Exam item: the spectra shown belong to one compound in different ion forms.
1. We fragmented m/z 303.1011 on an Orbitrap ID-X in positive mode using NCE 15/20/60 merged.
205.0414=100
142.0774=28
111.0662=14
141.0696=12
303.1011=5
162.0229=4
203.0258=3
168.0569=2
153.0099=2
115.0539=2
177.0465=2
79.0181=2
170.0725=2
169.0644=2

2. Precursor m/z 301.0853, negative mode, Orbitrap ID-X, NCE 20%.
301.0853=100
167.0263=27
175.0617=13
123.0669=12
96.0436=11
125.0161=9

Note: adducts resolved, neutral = 302.0938 from 303.1011 as [M+H]+; 302.0926 from 301.0853 as [M-H]-.
{"formula": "C15H15ClN4O", "fragments": "from the [M+H]+ precursor, 205.0414 C12H10ClO+, 162.0229 C10H7Cl+, 142.0774 C11H10+, 141.0696 C11H9+, 111.0662 C4H7N4+", "smiles": "c1cc(-c2cccc(Cl)c2C)oc1CNc1n[nH]c(C)n1"}
